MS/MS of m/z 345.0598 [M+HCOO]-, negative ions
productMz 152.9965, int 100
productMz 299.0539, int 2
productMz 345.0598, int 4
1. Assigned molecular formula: C11H13ClN4O4
2. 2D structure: CC1(O)C(O)C(CO)OC1n1cnc2c(Cl)ncnc21
3. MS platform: Orbitrap ID-X
4. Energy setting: 15% (normalized)
